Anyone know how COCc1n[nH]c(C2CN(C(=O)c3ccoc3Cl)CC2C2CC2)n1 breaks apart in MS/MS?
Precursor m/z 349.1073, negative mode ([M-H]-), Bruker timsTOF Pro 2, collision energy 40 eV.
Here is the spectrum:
219.1259 999 C11H15N4O-
192.1131 121 C10H14N3O-
133.0767 80 C8H9N2-
269.1409 76 C15H17N4O-
349.1077 75 C16H18ClN4O3-
159.0932 52 C10H11N2-
188.1056 35
227.0838 29
CCS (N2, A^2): 185.9
